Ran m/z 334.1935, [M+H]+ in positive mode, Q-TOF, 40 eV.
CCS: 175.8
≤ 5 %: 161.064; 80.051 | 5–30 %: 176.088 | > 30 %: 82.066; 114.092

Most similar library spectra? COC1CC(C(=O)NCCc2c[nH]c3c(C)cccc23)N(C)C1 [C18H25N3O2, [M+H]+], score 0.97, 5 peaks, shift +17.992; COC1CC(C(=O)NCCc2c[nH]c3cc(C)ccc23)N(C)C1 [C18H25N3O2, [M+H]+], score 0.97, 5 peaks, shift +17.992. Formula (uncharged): C18H24FN3O2. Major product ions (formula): 176.088 C11H11FN+, 114.092 C6H12NO+, 82.066 C5H8N+. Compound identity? (2S,4S)-N-[2-(6-fluoro-1-methyl-1H-indol-3-yl)ethyl]-4-methoxy-1-methylpyrrolidine-2-carboxamide. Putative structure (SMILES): COC1CC(C(=O)NCCc2cn(C)c3cc(F)ccc23)N(C)C1.
